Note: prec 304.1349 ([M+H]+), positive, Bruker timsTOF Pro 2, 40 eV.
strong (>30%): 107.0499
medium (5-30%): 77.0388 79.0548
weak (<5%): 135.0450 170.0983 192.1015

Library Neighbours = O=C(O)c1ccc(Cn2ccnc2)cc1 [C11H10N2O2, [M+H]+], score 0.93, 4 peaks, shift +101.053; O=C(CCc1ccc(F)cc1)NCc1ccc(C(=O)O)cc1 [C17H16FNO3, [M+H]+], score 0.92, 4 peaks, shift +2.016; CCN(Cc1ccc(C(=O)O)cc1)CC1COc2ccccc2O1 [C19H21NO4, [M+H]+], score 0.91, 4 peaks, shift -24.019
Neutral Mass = 303.1271
Candidate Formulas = C10H18FN7OS (-0.4 ppm), C11H24Cl2FN3O (-1.4 ppm), C17H18FNO3 (+1.8 ppm), C15H18ClN5 (+8.4 ppm); 35 CHNOPSFCl formulas within 10 ppm
Formula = C17H18FNO3
Precursor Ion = C17H19FNO3+
Groups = amide; phenol; benzene ring; aryl fluoride
Smiles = CC(CNC(=O)Cc1ccccc1O)Oc1ccccc1F
